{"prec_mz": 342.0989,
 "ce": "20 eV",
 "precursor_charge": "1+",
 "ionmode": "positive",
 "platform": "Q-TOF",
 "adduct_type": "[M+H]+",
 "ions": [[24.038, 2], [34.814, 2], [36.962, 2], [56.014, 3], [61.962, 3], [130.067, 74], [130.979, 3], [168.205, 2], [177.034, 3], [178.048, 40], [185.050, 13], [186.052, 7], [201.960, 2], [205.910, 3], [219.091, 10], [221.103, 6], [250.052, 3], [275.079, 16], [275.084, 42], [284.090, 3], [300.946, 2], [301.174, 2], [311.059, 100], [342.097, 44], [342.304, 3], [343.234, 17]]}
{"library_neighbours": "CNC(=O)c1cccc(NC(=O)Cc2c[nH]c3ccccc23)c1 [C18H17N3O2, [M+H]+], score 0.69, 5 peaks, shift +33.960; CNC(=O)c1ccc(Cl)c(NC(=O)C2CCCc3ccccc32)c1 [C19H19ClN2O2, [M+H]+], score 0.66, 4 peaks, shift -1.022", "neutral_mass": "341.0931", "candidate_formulas": "C16H12FN5O3 (-2.3 ppm), C11H20F5NOS2 (+2.9 ppm), C18H16ClN3O2 (-4.3 ppm), C7H19Cl2F2N7O2 (-8.5 ppm), C9H20F4N3O2PS (-9.9 ppm); 80 CHNOPSFCl formulas within 10 ppm", "formula": "C18H16ClN3O2", "precursor_ion": "C18H17ClN3O2+", "fragments": "275.079 C17H11N2O2+; 221.103 C15H13N2+; 219.091 C15H11N2+", "smiles": "CNC(=O)c1ccc(Cl)c(NC(=O)Cc2c[nH]c3ccccc23)c1"}
